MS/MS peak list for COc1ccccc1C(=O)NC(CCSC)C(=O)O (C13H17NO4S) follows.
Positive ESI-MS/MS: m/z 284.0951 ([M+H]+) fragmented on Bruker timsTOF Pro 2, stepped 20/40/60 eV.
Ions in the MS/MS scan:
large | 135.045 [C8H7O2+]
medium | 92.026 [C6H4O+],77.039 [C6H5+]
small | 120.021 [C7H4O2+],79.054 [C6H7+]
CCS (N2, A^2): 160.0
